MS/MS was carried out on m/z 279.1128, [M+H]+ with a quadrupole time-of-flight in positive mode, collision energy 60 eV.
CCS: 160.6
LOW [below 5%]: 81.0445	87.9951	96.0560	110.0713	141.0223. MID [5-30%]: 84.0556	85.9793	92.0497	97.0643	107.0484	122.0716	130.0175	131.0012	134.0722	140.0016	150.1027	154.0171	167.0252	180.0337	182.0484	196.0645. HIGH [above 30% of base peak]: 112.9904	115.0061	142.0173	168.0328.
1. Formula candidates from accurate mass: C12H15ClN6 (+3.1 ppm), C11H20Cl2N4 (-3.5 ppm), C9H19ClN6S (-9.1 ppm); 28 CHNOPSFCl formulas within 10 ppm
2. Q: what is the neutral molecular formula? C12H15ClN6
3. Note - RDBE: 8
4. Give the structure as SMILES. Cc1nc(C2CCCCN2c2ncc(Cl)cn2)n[nH]1
